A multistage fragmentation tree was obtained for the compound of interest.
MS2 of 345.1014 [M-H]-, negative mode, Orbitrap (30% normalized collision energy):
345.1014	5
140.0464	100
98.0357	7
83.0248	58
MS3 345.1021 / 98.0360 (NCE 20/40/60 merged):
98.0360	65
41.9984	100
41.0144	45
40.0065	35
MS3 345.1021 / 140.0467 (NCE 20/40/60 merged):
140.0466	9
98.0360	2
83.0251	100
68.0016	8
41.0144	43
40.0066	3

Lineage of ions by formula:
C16H17N4O3S-, minus C13H13NO2S gives C3H4N3O-
C16H17N4O3S-, minus C11H11NOS gives C5H6N3O2-
{"formula": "C16H18N4O3S", "smiles": "CC(=O)NC1=NN(C(C)=O)C2(S1)C(=O)N(C)c1c(C)cc(C)cc12"}
